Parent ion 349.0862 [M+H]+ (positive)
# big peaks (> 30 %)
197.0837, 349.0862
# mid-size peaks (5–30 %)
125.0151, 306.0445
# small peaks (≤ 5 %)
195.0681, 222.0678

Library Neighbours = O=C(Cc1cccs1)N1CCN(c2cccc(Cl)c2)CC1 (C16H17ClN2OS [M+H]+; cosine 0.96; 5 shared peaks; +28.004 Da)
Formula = C18H18Cl2N2O
Precursor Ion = C18H19Cl2N2O+
Smiles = O=C(Cc1ccc(Cl)cc1)N1CCN(c2ccc(Cl)cc2)CC1
Instrument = Orbitrap ID-X
Collision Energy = 20% (normalized)
